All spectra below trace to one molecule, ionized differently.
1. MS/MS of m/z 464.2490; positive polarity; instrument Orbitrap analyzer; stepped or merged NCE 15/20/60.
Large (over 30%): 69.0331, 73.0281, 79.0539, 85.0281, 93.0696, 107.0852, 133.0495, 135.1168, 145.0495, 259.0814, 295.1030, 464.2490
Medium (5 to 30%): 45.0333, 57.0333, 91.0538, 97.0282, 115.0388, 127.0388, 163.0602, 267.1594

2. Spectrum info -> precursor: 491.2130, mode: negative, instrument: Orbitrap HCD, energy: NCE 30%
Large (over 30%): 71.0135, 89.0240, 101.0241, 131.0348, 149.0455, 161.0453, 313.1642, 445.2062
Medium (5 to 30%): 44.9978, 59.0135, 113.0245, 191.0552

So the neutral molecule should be 446.2152 from 464.2490 as [M+NH4]+, 446.2148 from 491.2130 as [M+HCOO]-.
1. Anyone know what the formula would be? C21H34O10
2. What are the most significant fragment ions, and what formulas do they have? from the [M+NH4]+ precursor, 145.0495 C6H9O4+, 135.1168 C10H15+, 93.0696 C7H9+, 85.0281 C4H5O2+, 73.0281 C3H5O2+
3. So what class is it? Lipids and lipid-like molecules > Prenol lipids > Terpene glycosides
4. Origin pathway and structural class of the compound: Terpenoids; Monoterpenoids; Pinane monoterpenoids
5. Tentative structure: CC1(C)C2CC=C(COC3OC(COC4OCC(O)C(O)C4O)C(O)C(O)C3O)C1C2
6. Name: [(1S,5R)-6,6-Dimethylbicyclo[3.1.1]hept-2-en-2-yl]methyl 6-O-alpha-L-arabinopyranosyl-beta-D-glucopyranoside
7. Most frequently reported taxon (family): Crassulaceae
